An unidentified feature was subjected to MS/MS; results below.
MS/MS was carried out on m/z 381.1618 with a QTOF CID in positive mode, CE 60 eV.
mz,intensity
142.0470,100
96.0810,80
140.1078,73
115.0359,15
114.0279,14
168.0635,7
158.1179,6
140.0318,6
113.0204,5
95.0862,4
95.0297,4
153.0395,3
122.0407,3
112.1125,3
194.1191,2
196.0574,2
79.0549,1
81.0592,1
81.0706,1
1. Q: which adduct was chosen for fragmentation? [M+H]+
2. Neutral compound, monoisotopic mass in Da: 380.1548
3. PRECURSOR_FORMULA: C19H23F2N2O4+
4. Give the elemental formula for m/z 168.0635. C9H8F2N+
5. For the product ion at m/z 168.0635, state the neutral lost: C10H15NO4
6. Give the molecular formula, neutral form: C19H22F2N2O4
7. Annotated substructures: carboxylic acid, amide, lactam, benzene ring, piperidine, aryl fluoride
8. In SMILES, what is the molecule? O=C(O)CCC1CCCN(C(=O)C2CC(=O)N(c3cc(F)cc(F)c3)C2)C1
